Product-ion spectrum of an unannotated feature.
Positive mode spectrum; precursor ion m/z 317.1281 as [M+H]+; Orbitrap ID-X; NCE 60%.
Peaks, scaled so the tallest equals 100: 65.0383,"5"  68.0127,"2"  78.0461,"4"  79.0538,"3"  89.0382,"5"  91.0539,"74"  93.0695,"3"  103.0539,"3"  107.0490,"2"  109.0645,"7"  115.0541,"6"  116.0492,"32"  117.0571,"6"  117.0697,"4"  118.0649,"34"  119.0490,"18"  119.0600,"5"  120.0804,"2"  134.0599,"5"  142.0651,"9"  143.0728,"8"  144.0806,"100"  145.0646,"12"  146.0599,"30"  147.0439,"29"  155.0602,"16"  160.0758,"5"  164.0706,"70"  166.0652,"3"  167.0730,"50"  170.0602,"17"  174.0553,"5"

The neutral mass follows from [M+H]+ as 317.1281 - 1.0073 = 316.1208 Da.
5 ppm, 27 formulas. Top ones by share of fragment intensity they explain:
C10H14F2N8O2 +0.1 ppm, 97%
C20H16N2O2 -1.1 ppm, 100%
C11H18FN6O2P -1.5 ppm, 97%
C17H17FN2O3 -4.7 ppm, 100%
Rather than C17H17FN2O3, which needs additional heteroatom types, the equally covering C20H16N2O2 is selected (-1.1 ppm, RDBE 14).
Fragments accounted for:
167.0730 C12H9N+, loss of C8H8NO2
146.0599 C9H8NO+, loss of C11H9NO
144.0806 C10H10N+, loss of C10H7NO2
118.0649 C8H8N+, loss of C12H9NO2
116.0492 C8H6N+, loss of C12H11NO2
Substructures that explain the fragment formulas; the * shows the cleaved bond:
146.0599 *Cc1noc2ccc(C)cc12
144.0806 *Nc1ccc2ccccc2c1
The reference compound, Cc1ccc2onc(CC(=O)Nc3ccc4ccccc4c3)c2c1, has the formula C20H16N2O2.
